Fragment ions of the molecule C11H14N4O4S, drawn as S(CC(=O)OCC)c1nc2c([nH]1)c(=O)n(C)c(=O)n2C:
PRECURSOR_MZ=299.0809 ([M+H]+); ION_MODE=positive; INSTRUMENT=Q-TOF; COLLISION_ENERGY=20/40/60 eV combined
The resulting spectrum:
99.0014   0.71, 152.0457   0.22, 168.0231   0.18, 184.0179   0.21, 211.0291   0.63, 225.0443   0.40, 253.0395   1.00, 299.0811   0.55
Ion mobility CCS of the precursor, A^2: 167.0
